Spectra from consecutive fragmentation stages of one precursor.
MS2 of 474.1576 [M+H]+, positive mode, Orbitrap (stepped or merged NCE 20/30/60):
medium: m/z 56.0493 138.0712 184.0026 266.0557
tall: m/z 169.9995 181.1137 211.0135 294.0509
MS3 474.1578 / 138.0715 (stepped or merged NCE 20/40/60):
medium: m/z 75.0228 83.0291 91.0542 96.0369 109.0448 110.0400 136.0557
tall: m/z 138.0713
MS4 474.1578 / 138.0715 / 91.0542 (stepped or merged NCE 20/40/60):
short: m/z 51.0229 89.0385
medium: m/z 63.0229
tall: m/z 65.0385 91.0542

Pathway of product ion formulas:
C23H23F3N5OS+, minus C15H14F2N4OS gives C8H9FN+, minus CH2FN gives C7H7+
Neutral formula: C23H22F3N5OS. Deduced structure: CCc1nc2sc(C(c3ccc(F)c(F)c3)N3CCN(c4ccc(F)cc4)CC3)c(O)n2n1.
